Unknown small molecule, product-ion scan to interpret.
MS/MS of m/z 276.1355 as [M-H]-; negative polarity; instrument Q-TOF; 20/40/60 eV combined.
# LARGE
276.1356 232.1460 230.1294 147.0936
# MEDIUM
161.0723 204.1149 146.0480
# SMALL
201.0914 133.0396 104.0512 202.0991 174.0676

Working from [M-H]-: M = 276.1355 + 1.0073 = 277.1428 Da.
How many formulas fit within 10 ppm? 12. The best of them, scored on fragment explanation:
C14H19N3O3 +0.5 ppm, 100%
C8H20N7O2P +4.2 ppm, 97%
C12H24NO4P -5.5 ppm, 96%
C13H24ClNO3 -6.1 ppm, 93%
C14H19N3O3 explains the most fragment signal, so it is taken as the formula (+0.5 ppm, 7 rings plus double bonds).
Working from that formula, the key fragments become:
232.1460 C13H18N3O-, loss of carbon dioxide (CO2)
230.1294 C13H16N3O-, loss of formic acid (or H2O + CO) (CH2O2)
204.1149 C11H14N3O-, loss of C3H4O2
161.0723 C9H9N2O-, loss of C5H9NO2
147.0936 C9H11N2-, loss of C5H7NO3
146.0480 C8H6N2O-, loss of C6H12NO2
Fragment-to-structure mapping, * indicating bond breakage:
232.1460 *C(C)N(C)C(=O)c1ccc(N2CCCC2)nc1
230.1294 *C(C)N(C)C(=O)c1ccc(N2CCCC2)nc1
204.1149 *N(C)C(=O)c1ccc(N2CCCC2)nc1
161.0723 *c1ccc(C(=O)N(C)C(*)C)cn1
The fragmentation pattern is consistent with CC(C(=O)O)N(C)C(=O)c1ccc(N2CCCC2)nc1, formula C14H19N3O3.
